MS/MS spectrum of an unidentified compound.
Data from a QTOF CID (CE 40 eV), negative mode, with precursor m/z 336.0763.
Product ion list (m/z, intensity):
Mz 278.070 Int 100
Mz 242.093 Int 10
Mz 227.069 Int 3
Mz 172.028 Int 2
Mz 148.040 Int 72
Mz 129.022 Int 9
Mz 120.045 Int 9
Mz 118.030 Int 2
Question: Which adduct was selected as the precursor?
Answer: [M-H]-
Question: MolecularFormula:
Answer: C15H16ClN3O4
Question: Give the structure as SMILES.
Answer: Cc1c(Cl)c(C(=O)NCc2cccc(OCC(=O)O)c2)nn1C
Question: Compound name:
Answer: 2-(3-{[(4-chloro-1,5-dimethyl-1H-pyrazol-3-yl)formamido]methyl}phenoxy)acetic acid
